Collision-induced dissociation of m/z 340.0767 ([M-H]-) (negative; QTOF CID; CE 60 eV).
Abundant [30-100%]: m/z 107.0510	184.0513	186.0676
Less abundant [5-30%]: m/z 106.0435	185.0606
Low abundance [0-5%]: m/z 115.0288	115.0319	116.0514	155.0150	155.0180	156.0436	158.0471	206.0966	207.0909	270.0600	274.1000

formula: C17H15N3O3S
smiles: c1cc(-c2cccc(NS(=O)(=O)c3cccc(C)c3)c2)n[nH]c1=O
